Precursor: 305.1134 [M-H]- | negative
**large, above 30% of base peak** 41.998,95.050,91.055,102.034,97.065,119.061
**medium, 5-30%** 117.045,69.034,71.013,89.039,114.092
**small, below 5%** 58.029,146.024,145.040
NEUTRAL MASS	306.1216
FORMULA	C15H18N2O5
DIAGNOSTIC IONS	41.998 = cyanate
SMILES	O=C(O)CCCCCC(=O)NN=Cc1ccccc1C(=O)O
NAME	IDE1
INSTRUMENT	Orbitrap ID-X
COLLISION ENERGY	NCE 60%
